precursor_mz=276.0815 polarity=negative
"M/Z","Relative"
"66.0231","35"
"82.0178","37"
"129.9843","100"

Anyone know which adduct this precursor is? [M-H]-
State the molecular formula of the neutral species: C13H15N3O2S
Write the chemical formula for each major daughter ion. 129.9843 C3H2N2O2S-; 66.0231 C3H2N2-
Structure, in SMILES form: CC1Cc2ccccc2N(S(=O)(=O)c2cn[nH]c2)C1
Instrument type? Bruker timsTOF Pro 2
CE: 40 eV
Collision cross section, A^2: 158.8
